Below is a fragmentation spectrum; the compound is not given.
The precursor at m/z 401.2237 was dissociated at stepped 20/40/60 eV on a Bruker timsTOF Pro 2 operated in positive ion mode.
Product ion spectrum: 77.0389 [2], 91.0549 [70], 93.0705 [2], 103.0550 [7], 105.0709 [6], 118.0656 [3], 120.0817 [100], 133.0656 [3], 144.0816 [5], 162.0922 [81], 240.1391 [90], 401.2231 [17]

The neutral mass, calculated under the [M+H]+ assumption, is 401.2237 - 1.0073 = 400.2164 Da.
My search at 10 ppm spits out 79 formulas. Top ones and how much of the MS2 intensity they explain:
C23H29FN2O3 +0.5 ppm, 100%
C26H28N2O2 +3.4 ppm, 100%
C16H26F2N8O2 +4.4 ppm, 100%
C18H32N4O4S +5.0 ppm, 100%
Fragment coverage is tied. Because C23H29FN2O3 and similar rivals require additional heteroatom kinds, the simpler C26H28N2O2 is chosen (+3.4 ppm; RDBE 14).
Peak-by-peak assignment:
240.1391 C16H18NO+, loss of C10H11NO
162.0922 C10H12NO+, loss of C16H17NO
144.0816 C10H10N+, loss of C16H19NO2
133.0656 C9H9O+, loss of C17H20N2O
120.0817 C8H10N+, loss of C18H19NO2
105.0709 C8H9+, loss of C18H20N2O2
103.0550 C8H7+, loss of C18H22N2O2
91.0549 C7H7+, loss of C19H22N2O2; benzyl/tropylium
Compound: CC(=O)Nc1cccc(C(C)N(Cc2ccccc2)C(=O)CCc2ccccc2)c1; Formula: C26H28N2O2
